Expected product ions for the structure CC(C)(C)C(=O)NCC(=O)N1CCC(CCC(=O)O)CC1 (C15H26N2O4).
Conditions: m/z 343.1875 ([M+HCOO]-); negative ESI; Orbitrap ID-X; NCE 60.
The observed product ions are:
41.998|10
44.998|11
84.009|2
96.081|8
100.076|13
101.060|2
110.097|2
138.092|2
139.087|10
140.071|71
141.079|8
156.102|100
157.098|49
225.160|3
253.191|3
297.182|4
